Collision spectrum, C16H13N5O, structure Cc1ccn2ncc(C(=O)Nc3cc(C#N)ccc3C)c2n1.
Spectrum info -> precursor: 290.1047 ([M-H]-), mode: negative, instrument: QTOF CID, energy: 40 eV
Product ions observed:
115.0298 (15, C7H3N2-), 131.0624 (100, C8H7N2-), 132.0580 (32, C7H6N3-), 156.0331 (2), 158.0370 (4, C8H4N3O-)
CCS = 163.6
